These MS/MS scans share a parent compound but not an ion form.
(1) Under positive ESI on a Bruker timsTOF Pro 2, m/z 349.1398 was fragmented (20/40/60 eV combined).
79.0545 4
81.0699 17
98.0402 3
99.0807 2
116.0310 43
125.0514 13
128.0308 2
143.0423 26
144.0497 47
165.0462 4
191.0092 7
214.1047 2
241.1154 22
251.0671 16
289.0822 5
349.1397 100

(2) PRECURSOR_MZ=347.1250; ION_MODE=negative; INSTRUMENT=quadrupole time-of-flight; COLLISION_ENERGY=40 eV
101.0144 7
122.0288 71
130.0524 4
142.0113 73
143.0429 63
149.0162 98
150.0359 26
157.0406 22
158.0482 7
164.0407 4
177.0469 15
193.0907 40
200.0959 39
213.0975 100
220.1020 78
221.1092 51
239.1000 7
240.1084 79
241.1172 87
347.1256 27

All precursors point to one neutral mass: 348.1325 from 349.1398 as [M+H]+; 348.1323 from 347.1250 as [M-H]-.
Empirical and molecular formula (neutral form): C15H22F2N2O3S
What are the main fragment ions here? from the [M+H]+ precursor, 251.0671 C9H13F2N2O2S+, 241.1154 C12H15F2N2O+, 143.0423 C6H5F2N2+, 125.0514 C6H6FN2+, 81.0699 C6H9+
Annotated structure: CCCS(=O)(=O)Nc1cc(NC(=O)CCC(C)C)c(F)cc1F
